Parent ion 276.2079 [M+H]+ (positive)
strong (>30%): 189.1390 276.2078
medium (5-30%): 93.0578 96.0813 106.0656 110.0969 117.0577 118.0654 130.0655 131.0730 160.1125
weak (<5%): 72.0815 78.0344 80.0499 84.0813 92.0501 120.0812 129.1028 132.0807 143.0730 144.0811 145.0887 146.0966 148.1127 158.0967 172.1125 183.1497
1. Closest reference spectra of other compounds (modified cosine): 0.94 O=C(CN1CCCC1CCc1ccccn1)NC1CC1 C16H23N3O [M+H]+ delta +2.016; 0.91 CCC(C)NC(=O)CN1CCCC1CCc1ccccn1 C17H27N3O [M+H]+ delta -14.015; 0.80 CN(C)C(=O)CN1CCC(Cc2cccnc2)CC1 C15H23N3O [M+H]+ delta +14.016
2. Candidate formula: C16H25N3O
3. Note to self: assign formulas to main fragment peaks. 189.1390 C12H17N2+; 160.1125 C11H14N+; 130.0655 C9H8N+; 118.0654 C8H8N+; 117.0577 C8H7N+; 110.0969 C7H12N+; 96.0813 C6H10N+; 93.0578 C6H7N+
4. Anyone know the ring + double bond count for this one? 6
5. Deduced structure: CCCNC(=O)CN1CCCC1CCc1ccccn1
6. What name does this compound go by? N-propyl-2-[(2R)-2-[2-(pyridin-2-yl)ethyl]pyrrolidin-1-yl]acetamide
7. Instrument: Bruker timsTOF Pro 2
8. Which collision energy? 20/40/60 eV combined
9. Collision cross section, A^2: 167.3
